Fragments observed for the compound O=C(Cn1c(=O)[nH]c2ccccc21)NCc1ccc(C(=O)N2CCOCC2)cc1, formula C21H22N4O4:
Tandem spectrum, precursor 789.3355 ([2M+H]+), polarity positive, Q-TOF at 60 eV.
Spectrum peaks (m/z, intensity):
308.104/999;
204.103/787;
147.056/179;
221.129/141;
175.051/89;
91.055/40;
205.099/32;
205.102/27;
221.116/22
CCS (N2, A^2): 252.8
